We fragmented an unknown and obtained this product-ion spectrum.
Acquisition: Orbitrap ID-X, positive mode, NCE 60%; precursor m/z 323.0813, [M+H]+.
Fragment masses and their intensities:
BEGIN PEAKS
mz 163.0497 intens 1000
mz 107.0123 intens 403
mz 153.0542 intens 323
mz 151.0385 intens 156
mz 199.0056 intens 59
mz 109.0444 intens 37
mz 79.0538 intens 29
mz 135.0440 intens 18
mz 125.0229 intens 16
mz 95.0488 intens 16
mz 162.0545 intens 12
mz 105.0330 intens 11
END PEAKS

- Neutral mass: 322.0736
- What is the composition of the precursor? C13H15N4O4S+
- Peak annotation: 199.0056 C8H7O4S+, 107.0123 C6H3O2+
- Give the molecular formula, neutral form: C13H14N4O4S
- Annotated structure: O=S(=O)(c1ccc2c(c1)OCCO2)N1CC(n2ccnn2)C1
